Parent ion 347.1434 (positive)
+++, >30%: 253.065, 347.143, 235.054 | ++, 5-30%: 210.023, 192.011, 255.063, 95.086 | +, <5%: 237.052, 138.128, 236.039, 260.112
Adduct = [M+H]+
Candidate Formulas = C18H22N2O3S (+2.9 ppm), C14H28ClFO4S (-5.7 ppm), C12H22ClF3N4O2 (-6.4 ppm); 79 CHNOPSFCl formulas within 10 ppm
Formula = C18H22N2O3S
Precursor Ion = C18H23N2O3S+
Smiles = Cc1oc(-c2cccs2)nc1C(=O)N1CCOC2(CCCCC2)C1
Instrument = Bruker timsTOF Pro 2
Collision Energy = 20 eV
Ccs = 183.8
